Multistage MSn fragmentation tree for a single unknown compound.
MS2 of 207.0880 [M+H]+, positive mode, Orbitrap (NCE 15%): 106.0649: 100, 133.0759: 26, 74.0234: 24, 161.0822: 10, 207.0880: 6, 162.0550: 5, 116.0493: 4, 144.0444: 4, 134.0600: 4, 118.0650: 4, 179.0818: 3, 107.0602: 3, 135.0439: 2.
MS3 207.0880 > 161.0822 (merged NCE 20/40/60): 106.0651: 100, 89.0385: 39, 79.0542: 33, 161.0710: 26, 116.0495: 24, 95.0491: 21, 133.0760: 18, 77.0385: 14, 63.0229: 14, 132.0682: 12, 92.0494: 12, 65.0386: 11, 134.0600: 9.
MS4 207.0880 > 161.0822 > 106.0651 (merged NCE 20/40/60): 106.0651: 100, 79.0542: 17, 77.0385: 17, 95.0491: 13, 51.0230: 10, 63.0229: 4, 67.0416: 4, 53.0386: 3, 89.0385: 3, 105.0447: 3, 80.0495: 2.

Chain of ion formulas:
C9H11N4O2+ -(CH2O2)-> C8H9N4+ -(CHN3)-> C7H8N+
Q: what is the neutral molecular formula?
C9H10N4O2
What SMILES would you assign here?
[N-]=[N+]=Nc1ccc(CC(N)C(=O)O)cc1
Record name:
4-Azido-L-phenylalanine
